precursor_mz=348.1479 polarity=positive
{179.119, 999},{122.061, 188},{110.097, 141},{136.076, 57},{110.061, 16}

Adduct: [M+H]+
Formula: C18H22ClN3O2
Smiles: Cc1c(Cl)cccc1NC(=O)C(C)N1CCC(c2ncco2)CC1
Name: N-(3-chloro-2-methylphenyl)-2-[4-(1,3-oxazol-2-yl)piperidin-1-yl]propanamide
Instrument: Bruker timsTOF Pro 2
Collision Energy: 40 eV
Ccs: 184.6
